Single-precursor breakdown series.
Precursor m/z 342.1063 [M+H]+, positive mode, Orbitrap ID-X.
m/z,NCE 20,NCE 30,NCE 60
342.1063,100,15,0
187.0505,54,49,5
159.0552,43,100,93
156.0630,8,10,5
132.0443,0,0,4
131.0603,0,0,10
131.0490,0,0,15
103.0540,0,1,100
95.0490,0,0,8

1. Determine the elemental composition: C15H14F3N3O3
2. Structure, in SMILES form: O=C(Cc1n[nH]c(=O)c2ccccc12)N1CCOC(C(F)(F)F)C1
